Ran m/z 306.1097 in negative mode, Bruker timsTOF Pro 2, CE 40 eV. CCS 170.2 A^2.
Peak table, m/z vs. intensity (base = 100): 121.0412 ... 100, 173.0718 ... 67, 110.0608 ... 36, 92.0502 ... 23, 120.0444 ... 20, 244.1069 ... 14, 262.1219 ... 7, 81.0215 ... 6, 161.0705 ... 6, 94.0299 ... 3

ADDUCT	[M-H]-
FORMULA	C14H17N3O5
SMILES	O=C(O)c1cccc(C(=O)NC2(CC(N)=O)CCOCC2)n1
NAME	6-{[4-(carbamoylmethyl)oxan-4-yl]carbamoyl}pyridine-2-carboxylic acid
